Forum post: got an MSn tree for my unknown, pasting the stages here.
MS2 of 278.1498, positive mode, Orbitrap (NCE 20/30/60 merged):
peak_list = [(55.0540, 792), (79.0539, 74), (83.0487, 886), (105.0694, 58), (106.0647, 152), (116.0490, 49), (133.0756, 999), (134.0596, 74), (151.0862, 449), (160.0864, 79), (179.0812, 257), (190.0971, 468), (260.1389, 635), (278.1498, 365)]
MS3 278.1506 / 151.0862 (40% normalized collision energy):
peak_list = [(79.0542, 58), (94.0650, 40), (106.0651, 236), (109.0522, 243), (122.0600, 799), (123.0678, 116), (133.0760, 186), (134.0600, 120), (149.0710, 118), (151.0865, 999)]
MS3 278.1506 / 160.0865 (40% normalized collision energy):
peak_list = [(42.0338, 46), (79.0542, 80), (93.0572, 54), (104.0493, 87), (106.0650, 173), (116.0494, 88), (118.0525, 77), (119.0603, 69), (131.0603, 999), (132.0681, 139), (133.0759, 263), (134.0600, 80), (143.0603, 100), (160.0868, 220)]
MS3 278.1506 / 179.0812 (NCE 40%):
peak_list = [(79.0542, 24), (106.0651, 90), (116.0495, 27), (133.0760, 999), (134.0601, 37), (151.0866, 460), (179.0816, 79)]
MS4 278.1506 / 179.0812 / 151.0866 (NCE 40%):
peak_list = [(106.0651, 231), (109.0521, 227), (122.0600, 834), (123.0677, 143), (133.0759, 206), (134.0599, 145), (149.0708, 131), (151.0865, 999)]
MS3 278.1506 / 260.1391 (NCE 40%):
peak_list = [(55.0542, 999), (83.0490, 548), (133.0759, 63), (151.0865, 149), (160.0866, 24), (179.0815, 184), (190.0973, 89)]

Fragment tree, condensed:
C14H20N3O3+, minus C5H10O3 gives C9H10N3+
C14H20N3O3+, minus C5H9NO gives C9H11N2O2+, minus CO gives C8H11N2O+
C14H20N3O3+, minus H2O gives C14H18N3O2+
adduct	[M+H]+
formula	C14H19N3O3
smiles	CCC(CNC(=O)c1ccc2c(n1)CNCC2)C(=O)O
